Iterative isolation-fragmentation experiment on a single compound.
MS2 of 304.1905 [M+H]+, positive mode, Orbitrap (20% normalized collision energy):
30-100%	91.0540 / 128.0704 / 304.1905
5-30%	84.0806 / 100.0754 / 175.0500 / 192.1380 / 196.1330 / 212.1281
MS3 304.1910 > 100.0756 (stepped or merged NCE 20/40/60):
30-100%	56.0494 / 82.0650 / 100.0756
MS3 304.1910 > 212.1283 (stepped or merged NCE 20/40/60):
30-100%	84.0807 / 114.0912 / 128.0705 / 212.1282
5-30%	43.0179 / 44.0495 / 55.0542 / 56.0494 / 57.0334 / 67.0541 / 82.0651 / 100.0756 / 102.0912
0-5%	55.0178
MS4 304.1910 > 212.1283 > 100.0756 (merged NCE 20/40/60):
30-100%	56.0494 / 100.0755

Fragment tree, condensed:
C18H26NO3+ -(C13H16O2)-> C5H10NO+
C18H26NO3+ -(C7H8)-> C11H18NO3+ -(C6H8O2)-> C5H10NO+
Formula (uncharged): C18H25NO3
Top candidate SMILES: O=C(C1CCCOC1)N1CCC(OCc2ccccc2)CC1
